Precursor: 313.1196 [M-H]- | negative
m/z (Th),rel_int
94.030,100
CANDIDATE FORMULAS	C17H18N2O4 (+0.7 ppm), C17H24ClFS (-0.8 ppm), C11H27N2O2PS2 (+5.5 ppm); 50 CHNOPSFCl formulas within 10 ppm
FORMULA	C17H18N2O4
FRAGMENTS	94.030 C5H4NO-
GROUPS	carboxylic acid, amide, benzene ring, pyridine
SMILES	CC(C)(CC(=O)Nc1cccc(Oc2ccccn2)c1)C(=O)O
INSTRUMENT	Bruker timsTOF Pro 2
COLLISION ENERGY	60 eV
CCS	180.5
